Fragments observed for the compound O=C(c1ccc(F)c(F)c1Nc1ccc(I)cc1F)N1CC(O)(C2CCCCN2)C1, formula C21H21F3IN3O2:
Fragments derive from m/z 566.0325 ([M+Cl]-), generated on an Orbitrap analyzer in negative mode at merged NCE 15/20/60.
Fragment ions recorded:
[126.9042,100] [235.9364,17] [293.1095,11] [404.9700,4] [530.0541,15]
